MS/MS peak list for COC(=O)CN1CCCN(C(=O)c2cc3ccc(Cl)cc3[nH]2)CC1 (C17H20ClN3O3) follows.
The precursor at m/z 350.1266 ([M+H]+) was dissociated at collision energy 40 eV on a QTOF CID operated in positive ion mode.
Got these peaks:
intermediate: 116.0714 [C5H10NO2+]	123.0001	130.0871 [C6H12NO2+]	143.0822 [C6H11N2O2+]	145.0978 [C6H13N2O2+]	150.0115 [C8H5ClN+]	171.0772 [C7H11N2O3+]
dominant: 113.1080 [C6H13N2+]	173.1291 [C8H17N2O2+]	178.0061 [C9H5ClNO+]
Ion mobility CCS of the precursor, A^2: 186.1
